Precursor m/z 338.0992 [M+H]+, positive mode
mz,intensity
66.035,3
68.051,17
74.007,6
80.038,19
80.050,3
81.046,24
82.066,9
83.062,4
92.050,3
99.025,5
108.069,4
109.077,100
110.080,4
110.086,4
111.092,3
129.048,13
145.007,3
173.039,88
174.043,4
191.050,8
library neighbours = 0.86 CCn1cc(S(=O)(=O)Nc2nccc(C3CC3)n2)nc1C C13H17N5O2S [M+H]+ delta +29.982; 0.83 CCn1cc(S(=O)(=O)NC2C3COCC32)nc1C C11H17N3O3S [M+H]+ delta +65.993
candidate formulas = C14H21ClFNO3S (+1.3 ppm), C13H21FNO4PS (+1.9 ppm), C12H17F2N3O4S (+3.4 ppm), C10H14F3N7OS (-4.0 ppm), C13H24NO3PS2 (-4.7 ppm); 85 CHNOPSFCl formulas within 10 ppm
formula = C12H17F2N3O4S
smiles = CCn1cc(S(=O)(=O)N2CCC(F)(F)C(C(=O)O)C2)nc1C
instrument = Bruker timsTOF Pro 2
collision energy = 60 eV
ccs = 168.6
